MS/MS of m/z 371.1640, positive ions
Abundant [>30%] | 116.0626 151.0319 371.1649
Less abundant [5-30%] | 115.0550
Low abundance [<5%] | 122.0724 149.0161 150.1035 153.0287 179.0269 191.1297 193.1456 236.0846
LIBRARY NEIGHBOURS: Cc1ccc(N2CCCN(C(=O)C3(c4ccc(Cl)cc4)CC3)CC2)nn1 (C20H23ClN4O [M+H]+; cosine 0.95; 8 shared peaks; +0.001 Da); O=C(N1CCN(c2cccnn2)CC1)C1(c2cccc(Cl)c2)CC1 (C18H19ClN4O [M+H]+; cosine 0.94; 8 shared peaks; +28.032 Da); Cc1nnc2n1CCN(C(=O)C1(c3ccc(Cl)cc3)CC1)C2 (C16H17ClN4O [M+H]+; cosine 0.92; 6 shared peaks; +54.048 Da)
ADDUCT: [M+H]+
NEUTRAL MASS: 370.1560
FORMULA: C20H23ClN4O
SMILES: Cc1ccc(N2CCCN(C(=O)C3(c4cccc(Cl)c4)CC3)CC2)nn1
INSTRUMENT: Bruker timsTOF Pro 2
COLLISION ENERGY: 20/40/60 eV combined
CCS: 177.8
